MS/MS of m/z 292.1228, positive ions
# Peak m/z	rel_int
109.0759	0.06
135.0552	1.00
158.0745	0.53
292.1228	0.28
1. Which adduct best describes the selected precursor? [M+H]+
2. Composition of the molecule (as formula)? C13H17N5OS
3. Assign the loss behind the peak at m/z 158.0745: C7H6N2O
4. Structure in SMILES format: CC(C)(C)c1nsc(NC(=O)NCc2cccnc2)n1
5. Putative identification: 3-(3-tert-butyl-1,2,4-thiadiazol-5-yl)-1-[(pyridin-3-yl)methyl]urea
6. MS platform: Orbitrap ID-X
7. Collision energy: 15% (normalized)
